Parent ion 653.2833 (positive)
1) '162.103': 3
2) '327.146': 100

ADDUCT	[2M+H]+
FORMULA	C17H18N4O3
PRECURSOR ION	C34H37N8O6+
SMILES	O=C(O)c1cccc(C(=O)NCc2nnc(C3CC3)n2C2CC2)c1
INSTRUMENT	Bruker timsTOF Pro 2
COLLISION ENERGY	40 eV
CCS	251.1
